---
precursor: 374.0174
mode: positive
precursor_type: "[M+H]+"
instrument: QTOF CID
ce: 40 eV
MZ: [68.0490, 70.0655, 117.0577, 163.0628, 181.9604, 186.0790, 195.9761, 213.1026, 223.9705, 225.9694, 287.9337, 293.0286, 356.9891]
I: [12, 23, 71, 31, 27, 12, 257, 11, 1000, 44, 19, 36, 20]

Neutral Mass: 373.0096
Precursor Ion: C13H17BrN3O3S+
Fragments: 223.9705 C9H7BrNO+, 195.9761 C8H7BrN+, 117.0577 C8H7N+
Diagnostic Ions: 70.0655 = pyrrolinium (proline/pyrrolidine immonium)
Formula: C13H16BrN3O3S
Groups: lactam; primary amine; sulfonamide; benzene ring; pyrrolidine; aryl bromide
Name: 7-{[(3R)-3-aminopyrrolidin-1-yl]sulfonyl}-6-bromo-1,2,3,4-tetrahydroquinolin-2-one
Smiles: NC1CCN(S(=O)(=O)c2cc3c(cc2Br)CCC(=O)N3)C1
